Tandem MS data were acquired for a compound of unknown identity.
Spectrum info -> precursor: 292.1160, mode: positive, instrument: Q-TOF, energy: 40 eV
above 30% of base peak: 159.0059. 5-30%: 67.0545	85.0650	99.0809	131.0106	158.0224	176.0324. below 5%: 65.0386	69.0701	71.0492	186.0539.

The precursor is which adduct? [M+H]+
Provide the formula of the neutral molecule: C13H16F3NO3
Putative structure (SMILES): COCC(C)(CCO)NC(=O)c1cc(F)c(F)cc1F
